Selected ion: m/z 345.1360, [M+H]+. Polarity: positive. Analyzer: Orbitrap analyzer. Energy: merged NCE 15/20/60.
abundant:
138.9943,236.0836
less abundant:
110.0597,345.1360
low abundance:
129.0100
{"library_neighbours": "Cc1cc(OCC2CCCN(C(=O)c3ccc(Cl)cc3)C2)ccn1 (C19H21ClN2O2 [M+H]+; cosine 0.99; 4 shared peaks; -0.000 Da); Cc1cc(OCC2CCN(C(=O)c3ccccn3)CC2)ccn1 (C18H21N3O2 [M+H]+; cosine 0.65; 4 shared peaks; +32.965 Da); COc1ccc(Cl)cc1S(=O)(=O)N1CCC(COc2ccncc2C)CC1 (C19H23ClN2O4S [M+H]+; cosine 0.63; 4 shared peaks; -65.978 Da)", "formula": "C19H21ClN2O2", "fragments": "236.0836 C13H15ClNO+; 138.9943 C7H4ClO+; 110.0597 C6H8NO+", "smiles": "Cc1cccnc1OCC1CCN(C(=O)c2ccccc2Cl)CC1"}
